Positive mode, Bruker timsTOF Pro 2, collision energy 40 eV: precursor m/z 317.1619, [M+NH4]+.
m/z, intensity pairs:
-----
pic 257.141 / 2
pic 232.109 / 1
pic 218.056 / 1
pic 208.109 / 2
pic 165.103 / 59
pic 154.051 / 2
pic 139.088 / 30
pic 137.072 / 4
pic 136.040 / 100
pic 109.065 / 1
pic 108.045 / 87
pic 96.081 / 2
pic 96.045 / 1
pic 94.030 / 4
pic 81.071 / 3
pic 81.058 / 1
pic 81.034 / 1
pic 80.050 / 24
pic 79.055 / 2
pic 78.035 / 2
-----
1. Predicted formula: C16H17N3O3
2. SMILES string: O=C(C1Cc2ccccc21)N1CCC(c2n[nH]c(=O)o2)CC1
3. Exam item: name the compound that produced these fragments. 5-(1-{bicyclo[4.2.0]octa-1,3,5-triene-7-carbonyl}piperidin-4-yl)-2,3-dihydro-1,3,4-oxadiazol-2-one
